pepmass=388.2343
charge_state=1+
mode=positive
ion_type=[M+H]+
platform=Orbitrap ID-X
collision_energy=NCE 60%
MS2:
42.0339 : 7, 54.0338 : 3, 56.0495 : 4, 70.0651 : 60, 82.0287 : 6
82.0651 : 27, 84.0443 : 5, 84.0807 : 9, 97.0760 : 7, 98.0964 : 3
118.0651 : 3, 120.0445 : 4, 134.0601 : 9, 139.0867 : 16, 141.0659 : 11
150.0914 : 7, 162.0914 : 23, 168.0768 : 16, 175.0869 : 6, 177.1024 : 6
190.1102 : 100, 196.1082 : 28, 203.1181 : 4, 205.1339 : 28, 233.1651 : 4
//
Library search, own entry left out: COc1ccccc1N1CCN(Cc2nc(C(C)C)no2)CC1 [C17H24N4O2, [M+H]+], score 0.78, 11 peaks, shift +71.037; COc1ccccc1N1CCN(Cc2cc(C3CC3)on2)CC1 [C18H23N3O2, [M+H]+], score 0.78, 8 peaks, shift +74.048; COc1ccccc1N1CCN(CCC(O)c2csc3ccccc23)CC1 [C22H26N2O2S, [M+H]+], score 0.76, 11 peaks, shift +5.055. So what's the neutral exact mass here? 387.2270. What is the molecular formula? C20H29N5O3. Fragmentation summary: 205.1339 C12H17N2O+; 196.1082 C9H14N3O2+; 190.1102 C11H14N2O+; 168.0768 C7H10N3O2+; 162.0914 C10H12NO+; 141.0659 C6H9N2O2+; 82.0651 C5H8N+; 70.0651 C4H8N+. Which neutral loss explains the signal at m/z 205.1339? C8H13N3O2. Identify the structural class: Organoheterocyclic compounds > Diazinanes > Piperazines. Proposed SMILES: COc1ccccc1N1CCN(CCCNc2cc(=O)n(C)c(=O)n2C)CC1. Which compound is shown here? urapidil.
